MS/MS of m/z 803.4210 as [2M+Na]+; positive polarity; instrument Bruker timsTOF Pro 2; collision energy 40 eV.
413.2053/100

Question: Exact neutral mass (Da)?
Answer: 390.2155
Question: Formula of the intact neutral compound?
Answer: C21H30N2O5
Question: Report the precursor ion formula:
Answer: C42H60N4NaO10+
Question: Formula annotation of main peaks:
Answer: 413.2053 C21H30N2NaO5+
